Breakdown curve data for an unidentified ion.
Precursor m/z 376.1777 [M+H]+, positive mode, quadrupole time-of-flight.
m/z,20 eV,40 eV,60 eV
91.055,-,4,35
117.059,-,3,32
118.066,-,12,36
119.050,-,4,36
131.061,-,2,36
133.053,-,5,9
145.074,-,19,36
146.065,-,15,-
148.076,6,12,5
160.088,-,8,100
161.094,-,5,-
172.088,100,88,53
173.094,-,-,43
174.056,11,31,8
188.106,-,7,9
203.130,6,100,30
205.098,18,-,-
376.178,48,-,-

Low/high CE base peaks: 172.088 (C10H10N3+) / 160.088 (C9H10N3+).
Question: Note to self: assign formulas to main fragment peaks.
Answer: 205.098 C11H13N2O2+; 203.130 C11H15N4+; 174.056 C10H8NO2+; 172.088 C10H10N3+; 160.088 C9H10N3+; 148.076 C9H10NO+; 118.066 C8H8N+; 117.059 C8H7N+
Question: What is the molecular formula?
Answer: C21H21N5O2
Question: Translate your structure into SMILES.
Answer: COc1ccc2cc(C(=O)N(C)C(C)c3ccc(-n4cncn4)cc3)[nH]c2c1
